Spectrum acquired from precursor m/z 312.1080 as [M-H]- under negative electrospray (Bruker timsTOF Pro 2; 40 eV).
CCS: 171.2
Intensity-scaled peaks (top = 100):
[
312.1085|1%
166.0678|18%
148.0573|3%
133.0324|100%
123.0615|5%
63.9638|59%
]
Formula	C15H20FNO3S
Smiles	c1(C)cc(F)cc(C)c1C(=O)NCC1CCCCS1(=O)=O
